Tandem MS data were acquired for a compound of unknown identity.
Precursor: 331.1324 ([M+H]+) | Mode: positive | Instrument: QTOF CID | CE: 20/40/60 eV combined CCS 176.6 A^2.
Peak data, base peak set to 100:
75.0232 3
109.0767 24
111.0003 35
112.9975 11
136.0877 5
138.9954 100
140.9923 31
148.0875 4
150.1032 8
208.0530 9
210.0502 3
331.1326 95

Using [M+H]+, the arithmetic 331.1324 - 1.0073 gives 330.1251 Da for M.
formula_candidates=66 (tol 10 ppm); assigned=C17H19ClN4O; error=+1.2 ppm; rdbe=10
Reading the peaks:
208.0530 C11H11ClNO+, loss of C6H9N3
150.1032 C8H12N3+, loss of C9H8ClNO
138.9954 C7H4ClO+, loss of C10H16N4
111.0003 C6H4Cl+, loss of C11H16N4O
109.0767 C6H9N2+, loss of C11H11ClN2O
Observed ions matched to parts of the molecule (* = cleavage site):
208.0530 *CCN(CC*)C(=O)c1ccc(Cl)cc1
138.9954 *C(=O)c1ccc(Cl)cc1
111.0003 *c1ccc(Cl)cc1
109.0767 *c1nc(C)cnc1C
Final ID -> Cc1cnc(C)c(N2CCN(C(=O)c3ccc(Cl)cc3)CC2)n1 | C17H19ClN4O
